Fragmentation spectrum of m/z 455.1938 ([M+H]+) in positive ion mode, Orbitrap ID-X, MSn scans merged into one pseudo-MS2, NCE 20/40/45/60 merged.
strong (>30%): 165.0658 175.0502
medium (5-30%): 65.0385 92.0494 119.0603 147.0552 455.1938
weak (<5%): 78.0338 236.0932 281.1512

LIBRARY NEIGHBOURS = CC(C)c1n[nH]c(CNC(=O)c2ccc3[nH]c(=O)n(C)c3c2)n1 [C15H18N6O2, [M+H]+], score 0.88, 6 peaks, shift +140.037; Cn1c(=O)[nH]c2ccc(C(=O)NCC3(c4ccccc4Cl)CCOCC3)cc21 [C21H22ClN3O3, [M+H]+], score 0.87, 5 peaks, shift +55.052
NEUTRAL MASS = 454.1866
CANDIDATE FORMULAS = C24H22N8O2 (-0.1 ppm), C16H32F2O12 (+0.8 ppm), C27H29F2O2P (-1.8 ppm), C17H33F3O8S (+3.7 ppm); 112 CHNOPSFCl formulas within 5 ppm
FORMULA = C24H22N8O2
FRAGMENTS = 175.0502 C9H7N2O2+, 119.0603 C7H7N2+, 92.0494 C6H6N+
GROUPS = amide, aniline nitrogen, benzene ring, imidazole, pyrazole, pyrimidine
SMILES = Cn1c(=O)[nH]c2ccc(C(=O)NCCC3CN(c4ncnc5[nH]ncc45)c4ccccc43)cc21
